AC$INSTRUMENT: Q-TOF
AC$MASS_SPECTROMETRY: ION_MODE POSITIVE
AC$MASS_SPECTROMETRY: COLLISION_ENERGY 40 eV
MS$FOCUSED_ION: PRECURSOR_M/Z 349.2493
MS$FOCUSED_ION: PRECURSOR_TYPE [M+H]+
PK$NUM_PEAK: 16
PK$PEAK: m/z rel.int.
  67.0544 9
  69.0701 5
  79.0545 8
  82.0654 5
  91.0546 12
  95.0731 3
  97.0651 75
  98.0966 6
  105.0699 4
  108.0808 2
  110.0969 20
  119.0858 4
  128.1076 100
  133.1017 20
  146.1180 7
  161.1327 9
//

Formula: C20H32N2O3
Groups: alcohol, urea, benzene ring
Smiles: CN(CC1(O)CCOCC1)C(=O)NC(C)Cc1ccc(C(C)C)cc1
